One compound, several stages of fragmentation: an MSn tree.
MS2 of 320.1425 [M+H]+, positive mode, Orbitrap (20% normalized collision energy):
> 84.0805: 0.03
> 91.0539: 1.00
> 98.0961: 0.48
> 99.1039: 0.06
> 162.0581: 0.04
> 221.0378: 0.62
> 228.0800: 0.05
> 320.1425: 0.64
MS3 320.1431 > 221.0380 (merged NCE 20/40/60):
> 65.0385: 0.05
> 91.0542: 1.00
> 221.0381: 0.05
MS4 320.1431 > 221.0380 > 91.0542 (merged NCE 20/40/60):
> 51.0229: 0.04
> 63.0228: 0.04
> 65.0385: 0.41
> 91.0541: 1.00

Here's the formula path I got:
C16H22N3O2S+ -(C6H13N)-> C10H9N2O2S+ -(C3H2N2O2S)-> C7H7+
Question: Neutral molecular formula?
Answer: C16H21N3O2S
Question: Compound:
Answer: 1-[(1-benzyl-1H-pyrazol-4-yl)sulfonyl]-3-methylpiperidine
Question: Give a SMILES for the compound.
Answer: CC1CCCN(S(=O)(=O)c2cnn(Cc3ccccc3)c2)C1
